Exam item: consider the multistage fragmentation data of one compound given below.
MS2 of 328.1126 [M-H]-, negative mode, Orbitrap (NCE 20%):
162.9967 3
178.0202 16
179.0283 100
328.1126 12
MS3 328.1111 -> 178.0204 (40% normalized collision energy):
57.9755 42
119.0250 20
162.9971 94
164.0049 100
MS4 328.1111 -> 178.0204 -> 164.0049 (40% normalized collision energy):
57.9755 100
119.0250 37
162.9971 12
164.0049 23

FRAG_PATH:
C17H18N3O2S- -(C9H12NO)-> C8H6N2OS- -(CH2)-> C7H4N2OS-
Formula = C17H19N3O2S
Name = Ufiprazole
Smiles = COc1ccc2nc(SCc3ncc(C)c(OC)c3C)[nH]c2c1
